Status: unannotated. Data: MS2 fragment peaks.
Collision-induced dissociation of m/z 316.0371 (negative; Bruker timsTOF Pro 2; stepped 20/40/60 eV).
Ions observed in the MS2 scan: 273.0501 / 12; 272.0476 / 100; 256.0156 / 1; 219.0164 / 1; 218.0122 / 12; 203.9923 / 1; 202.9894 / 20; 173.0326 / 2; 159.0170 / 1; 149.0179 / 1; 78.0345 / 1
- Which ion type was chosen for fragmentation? [M-H]-
- From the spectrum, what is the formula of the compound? C12H10F3N3O2S
- Write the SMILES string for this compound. Cc1sc(C=Cc2cc(C(F)(F)F)nn2C)nc1C(=O)O
